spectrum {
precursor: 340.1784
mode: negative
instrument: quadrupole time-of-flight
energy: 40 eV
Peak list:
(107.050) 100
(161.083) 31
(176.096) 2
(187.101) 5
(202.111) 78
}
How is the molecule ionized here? [M-H]-
Neutral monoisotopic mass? 341.1852
Candidate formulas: C12H29Cl2N7 (-1.4 ppm), C18H23N5O2 (+1.5 ppm), C18H28FNO2S (+9.4 ppm); 33 CHNOPSFCl formulas within 10 ppm
What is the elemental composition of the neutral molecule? C18H23N5O2
How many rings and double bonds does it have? 10
Output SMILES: Cc1cccc(OCC(O)CNc2cc(C(C)C)nc3ncnn23)c1
